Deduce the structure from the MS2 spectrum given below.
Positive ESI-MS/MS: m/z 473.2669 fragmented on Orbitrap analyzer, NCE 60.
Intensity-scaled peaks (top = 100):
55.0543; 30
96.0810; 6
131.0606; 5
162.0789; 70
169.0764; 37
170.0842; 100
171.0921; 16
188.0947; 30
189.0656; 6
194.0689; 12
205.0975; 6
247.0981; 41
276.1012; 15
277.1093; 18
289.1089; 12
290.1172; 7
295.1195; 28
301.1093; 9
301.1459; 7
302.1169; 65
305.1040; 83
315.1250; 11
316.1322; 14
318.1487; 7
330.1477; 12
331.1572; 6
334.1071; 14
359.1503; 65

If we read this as [M+H]+, the neutral should be 473.2669 - 1.0073 = 472.2596 Da.
Searched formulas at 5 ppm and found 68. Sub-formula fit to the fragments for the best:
C19H34ClFN10O +1.4 ppm, 56%
C18H34FN10O2P +1.8 ppm, 61%
C27H32N6O2 +2.0 ppm, 96%
C23H37FN2O7 +2.4 ppm, 76%
Of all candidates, C27H32N6O2 explains the product ions best (+2.0 ppm, RDBE 15).
Reading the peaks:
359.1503 C21H19N4O2+, loss of C6H14N2
305.1040 C17H13N4O2+, loss of C10H20N2
247.0981 C15H11N4+, loss of C12H22N2O2
170.0842 C11H10N2+, loss of C16H23N4O2
169.0764 C11H9N2+, loss of C16H24N4O2
162.0789 C9H10N2O+, loss of C18H23N4O
55.0543 C4H7+, loss of C23H26N6O2
Annotated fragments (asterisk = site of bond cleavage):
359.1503 *C(=O)c1cc(OC)c2c(c1)nc(-c1cc3cccnc3n1CC1CC1)n2C
305.1040 *C(=O)c1cc(OC)c2c(c1)nc(-c1cc3cccnc3n1*)n2C
170.0842 *c1cc2cccnc2n1CC1CC1
169.0764 *c1cc2cccnc2n1CC1CC1
Taken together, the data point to COc1cc(C(=O)N2CC(N)CCC2C)cc2nc(-c3cc4cccnc4n3CC3CC3)n(C)c12 (C27H32N6O2).
